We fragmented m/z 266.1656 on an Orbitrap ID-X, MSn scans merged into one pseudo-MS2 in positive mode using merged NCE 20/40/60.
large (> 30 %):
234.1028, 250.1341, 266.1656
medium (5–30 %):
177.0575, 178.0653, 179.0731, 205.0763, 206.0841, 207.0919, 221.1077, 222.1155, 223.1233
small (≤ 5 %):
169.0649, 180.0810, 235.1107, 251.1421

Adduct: [M+H]+
Neutral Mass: 265.1579
Formula: C17H19N3
Fragments: 250.1341 C16H16N3+; 223.1233 C15H15N2+; 222.1155 C15H14N2+; 207.0919 C14H11N2+; 206.0841 C14H10N2+; 179.0731 C13H9N+; 178.0653 C13H8N+; 177.0575 C13H7N+
Class: Quinolines and derivatives / Benzoquinolines
Groups: aniline nitrogen, benzene ring, pyridine
Smiles: c1c2ccc(N(C)C)cc2nc2cc(N(C)C)ccc12
Name: Acridine orange
